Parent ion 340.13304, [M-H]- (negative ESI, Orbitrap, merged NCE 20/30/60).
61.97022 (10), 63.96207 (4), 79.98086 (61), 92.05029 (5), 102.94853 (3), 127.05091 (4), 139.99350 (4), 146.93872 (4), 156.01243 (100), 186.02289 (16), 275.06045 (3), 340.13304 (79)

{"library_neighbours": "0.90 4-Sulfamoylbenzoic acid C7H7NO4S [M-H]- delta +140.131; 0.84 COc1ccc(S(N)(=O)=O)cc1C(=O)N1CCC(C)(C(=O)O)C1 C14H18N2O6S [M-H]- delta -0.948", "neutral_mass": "341.1409", "candidate_formulas": "C13H25F2N3OS2 (-1.2 ppm), C15H23N3O4S (-1.8 ppm), C14H26F2NO2PS (+3.9 ppm), C14H21FN5O2P (-4.0 ppm), C11H16F5N7 (+4.6 ppm); 26 CHNOPSFCl formulas within 5 ppm", "formula": "C15H23N3O4S", "fragments": "186.02289 C7H8NO3S-; 156.01243 C6H6NO2S-; 92.05029 C6H6N-; 79.98086 H2NO2S-; 63.96207 O2S-; 61.97022 NOS-", "smiles": "O=S(N)(=O)c1ccc(OC)c(C(=O)NCC2CCCN2CC)c1", "name": "Levosulpiride"}
